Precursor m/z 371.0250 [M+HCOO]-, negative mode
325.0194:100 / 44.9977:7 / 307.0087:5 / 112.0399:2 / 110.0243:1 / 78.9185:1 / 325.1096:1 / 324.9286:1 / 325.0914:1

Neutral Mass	326.0266
Formula	C13H15BrN2O3
Smiles	COc1cc(Br)cc(CNC(=O)C2CC2C(N)=O)c1
Instrument	Orbitrap ID-X
Collision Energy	NCE 20
